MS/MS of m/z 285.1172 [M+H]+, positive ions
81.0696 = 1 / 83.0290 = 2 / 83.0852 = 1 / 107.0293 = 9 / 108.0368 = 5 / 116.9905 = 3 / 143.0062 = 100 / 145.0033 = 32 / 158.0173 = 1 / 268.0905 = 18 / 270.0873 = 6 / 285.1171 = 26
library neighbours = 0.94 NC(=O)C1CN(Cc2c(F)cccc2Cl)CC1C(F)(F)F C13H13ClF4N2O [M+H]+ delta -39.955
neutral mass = 284.1092
formula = C14H18ClFN2O
fragments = 268.0905 C14H16ClFNO+, 143.0062 C7H5ClF+, 107.0293 C7H4F+
smiles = NC(=O)C1CCCCC1NCc1ccc(Cl)cc1F
instrument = Bruker timsTOF Pro 2
collision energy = stepped 20/40/60 eV
ccs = 163.9
